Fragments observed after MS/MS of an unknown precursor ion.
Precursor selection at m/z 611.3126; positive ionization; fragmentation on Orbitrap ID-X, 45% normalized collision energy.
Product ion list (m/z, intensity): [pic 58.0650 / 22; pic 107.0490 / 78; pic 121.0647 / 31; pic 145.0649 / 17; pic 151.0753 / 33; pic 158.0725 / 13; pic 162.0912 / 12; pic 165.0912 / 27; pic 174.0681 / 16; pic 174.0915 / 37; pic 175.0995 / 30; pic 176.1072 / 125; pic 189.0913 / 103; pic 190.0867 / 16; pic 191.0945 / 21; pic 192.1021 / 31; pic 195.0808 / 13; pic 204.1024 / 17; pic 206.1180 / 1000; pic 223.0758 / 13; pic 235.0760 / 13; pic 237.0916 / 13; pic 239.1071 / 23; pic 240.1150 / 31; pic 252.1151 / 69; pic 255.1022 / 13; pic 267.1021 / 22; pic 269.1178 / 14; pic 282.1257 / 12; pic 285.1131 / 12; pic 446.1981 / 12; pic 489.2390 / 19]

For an [M+H]+ ion, the uncharged species has mass 611.3126 - 1.0073 = 610.3053 Da.
Mass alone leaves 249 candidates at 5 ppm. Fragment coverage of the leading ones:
C34H43FN2O7 -0.2 ppm, 99%
C25H45F2N6O7P -0.4 ppm, 100%
C30H42N8O4S +0.6 ppm, 99%
C37H42N2O6 +1.7 ppm, 99%
Tied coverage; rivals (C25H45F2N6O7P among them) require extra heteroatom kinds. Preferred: C37H42N2O6, +1.7 ppm, RDBE 18.
Product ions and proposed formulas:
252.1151 C17H16O2+, loss of C20H27N2O4
206.1180 C12H16NO2+, loss of C25H27NO4
189.0913 C12H13O2+, loss of C25H30N2O4
176.1072 C11H14NO+, loss of C26H29NO5
107.0490 C7H7O+, loss of C30H36N2O5; hydroxybenzyl
Parts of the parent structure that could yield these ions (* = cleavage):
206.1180 *C1c2cc(OC)c(OC)cc2CCN1C
107.0490 *Cc1ccc(O)cc1
Structure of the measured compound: Liensinine, C37H42N2O6, COc1cc2c(cc1OC)C(Cc1ccc(O)c(Oc3cc4c(cc3OC)CCN(C)C4Cc3ccc(O)cc3)c1)N(C)CC2.
